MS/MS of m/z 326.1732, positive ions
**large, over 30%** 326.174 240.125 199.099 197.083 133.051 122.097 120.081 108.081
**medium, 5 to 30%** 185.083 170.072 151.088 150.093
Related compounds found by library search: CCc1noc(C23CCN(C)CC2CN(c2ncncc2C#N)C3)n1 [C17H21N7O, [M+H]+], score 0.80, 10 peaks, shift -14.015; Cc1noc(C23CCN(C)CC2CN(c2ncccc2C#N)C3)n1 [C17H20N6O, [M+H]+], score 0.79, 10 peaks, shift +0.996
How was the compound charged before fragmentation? [M+H]+
Formula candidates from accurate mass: C13H20FN7O2 (-1.0 ppm), C16H19N7O (+2.5 ppm), C16H27N3S2 (+3.9 ppm), C10H21F2N7O3 (-4.5 ppm); 33 CHNOPSFCl formulas within 10 ppm
Formula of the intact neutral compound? C16H19N7O
Annotation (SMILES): C(#N)c1cncnc1N1CC2CN(C)CCC2(c2nc(C)no2)C1
MS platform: Bruker timsTOF Pro 2
CE: 40 eV
Collision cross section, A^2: 175.6
